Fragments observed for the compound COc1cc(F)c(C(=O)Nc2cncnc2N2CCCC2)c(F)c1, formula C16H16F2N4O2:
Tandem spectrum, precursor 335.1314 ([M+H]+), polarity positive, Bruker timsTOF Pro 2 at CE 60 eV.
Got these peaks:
171.025 100
135.067 64
109.064 41
121.051 27
136.075 26
149.046 23
182.042 16
95.028 15
128.007 12
115.036 12
95.048 11
191.093 10
156.002 7
122.036 6
137.046 6
94.040 5
134.071 5
80.038 4
143.030 4
